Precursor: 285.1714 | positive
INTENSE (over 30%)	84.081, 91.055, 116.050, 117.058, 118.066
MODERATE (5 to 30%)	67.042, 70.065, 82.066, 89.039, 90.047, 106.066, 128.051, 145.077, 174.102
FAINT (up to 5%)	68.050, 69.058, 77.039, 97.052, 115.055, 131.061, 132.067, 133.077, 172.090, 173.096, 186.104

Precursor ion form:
[M+H]+
Formula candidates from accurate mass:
C16H20N4O (+1.5 ppm), C13H21FN4O2 (-2.6 ppm), C11H20F4N4 (+6.0 ppm), C12H26ClFN2O2 (-9.0 ppm); 17 CHNOPSFCl formulas within 10 ppm
Q: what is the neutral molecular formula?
C16H20N4O
Write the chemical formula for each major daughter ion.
91.055 C7H7+, 84.081 C5H10N+, 82.066 C5H8N+
Interpret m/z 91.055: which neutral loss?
C9H14N4O
Name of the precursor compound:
N-cyclopropyl-N-methyl-2-[3-methyl-5-(3-methylphenyl)-1H-1,2,4-triazol-1-yl]acetamide
Top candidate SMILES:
Cc1cccc(-c2nc(C)nn2CC(=O)N(C)C2CC2)c1
Which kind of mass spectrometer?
Bruker timsTOF Pro 2
Collision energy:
60 eV
CCS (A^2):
172.1
